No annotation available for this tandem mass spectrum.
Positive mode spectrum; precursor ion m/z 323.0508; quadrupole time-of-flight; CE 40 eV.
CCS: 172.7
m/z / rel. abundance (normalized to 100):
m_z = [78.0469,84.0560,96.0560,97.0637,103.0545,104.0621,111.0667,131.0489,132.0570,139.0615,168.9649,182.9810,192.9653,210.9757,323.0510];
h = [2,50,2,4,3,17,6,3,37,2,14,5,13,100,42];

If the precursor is [M+H]+, then M = 323.0508 - 1.0073 = 322.0435 Da.
The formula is C13H15BrN4O (+1.9 ppm, RDBE 8).
Subformula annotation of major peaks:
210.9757 C9H8BrO+, loss of C4H8N4
192.9653 C9H6Br+, loss of C4H10N4O
182.9810 C8H8Br+, loss of C5H8N4O
168.9649 C7H6Br+, loss of C6H10N4O
111.0667 C4H7N4+, loss of C9H9BrO
104.0621 C8H8+, loss of C5H8BrN4O
84.0560 C3H6N3+, loss of C10H10BrNO
Substructure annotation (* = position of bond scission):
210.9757 *C(=O)c1cc(Br)ccc1CC
182.9810 *c1cc(Br)ccc1CC
168.9649 *Cc1ccc(Br)cc1*
111.0667 *NCc1cnnn1C
Our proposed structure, N(Cc1cnnn1C)C(=O)c1cc(Br)ccc1CC, matches the formula C13H15BrN4O.
